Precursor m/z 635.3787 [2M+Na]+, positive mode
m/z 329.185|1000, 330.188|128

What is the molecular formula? C17H26N2O3. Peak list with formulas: 329.185 C17H26N2NaO3+. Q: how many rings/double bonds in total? 6. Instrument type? Bruker timsTOF Pro 2. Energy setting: 20 eV. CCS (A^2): 268.5.
